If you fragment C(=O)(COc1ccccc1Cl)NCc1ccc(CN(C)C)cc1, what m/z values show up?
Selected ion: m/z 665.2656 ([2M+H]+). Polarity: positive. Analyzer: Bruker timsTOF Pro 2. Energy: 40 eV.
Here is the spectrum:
dominant [>30%]: 288.079, 333.137
intermediate [5-30%]: 160.077, 290.094
minor [<5%]: 161.087
Ion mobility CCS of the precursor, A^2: 253.3
